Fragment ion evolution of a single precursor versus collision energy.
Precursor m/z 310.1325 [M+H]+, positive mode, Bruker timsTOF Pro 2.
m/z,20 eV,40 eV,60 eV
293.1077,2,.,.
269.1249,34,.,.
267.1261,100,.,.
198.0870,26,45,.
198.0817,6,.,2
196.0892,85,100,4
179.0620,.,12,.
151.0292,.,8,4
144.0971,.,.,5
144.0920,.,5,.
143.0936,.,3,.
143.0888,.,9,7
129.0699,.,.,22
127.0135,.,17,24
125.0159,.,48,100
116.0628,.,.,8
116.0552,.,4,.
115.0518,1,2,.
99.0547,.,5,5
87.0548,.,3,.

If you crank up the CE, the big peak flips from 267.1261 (C14H20ClN2O+) to 125.0159 (C7H6Cl+).
Q: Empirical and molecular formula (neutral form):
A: C15H20ClN3O2
Q: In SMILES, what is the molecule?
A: CN(CC(=O)N1CCCC1Cc1ccccc1Cl)C(N)=O
